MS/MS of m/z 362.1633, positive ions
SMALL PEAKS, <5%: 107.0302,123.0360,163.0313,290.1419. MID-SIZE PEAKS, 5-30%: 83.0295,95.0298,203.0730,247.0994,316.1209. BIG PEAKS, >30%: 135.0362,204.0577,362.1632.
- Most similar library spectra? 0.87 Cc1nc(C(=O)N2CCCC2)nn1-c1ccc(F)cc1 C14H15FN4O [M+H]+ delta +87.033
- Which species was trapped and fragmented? [M+H]+
- Monoisotopic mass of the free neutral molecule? 361.1550
- Formula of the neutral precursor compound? C17H20FN5O3
- Tentative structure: CCOC(=O)N1CCN(C(=O)c2nc(C)n(-c3ccc(F)cc3)n2)CC1
- Title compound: ethyl 4-[1-(4-fluorophenyl)-5-methyl-1H-1,2,4-triazole-3-carbonyl]piperazine-1-carboxylate
- Which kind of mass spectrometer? Bruker timsTOF Pro 2
- Collision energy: 20/40/60 eV combined
- CCS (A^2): 189.5
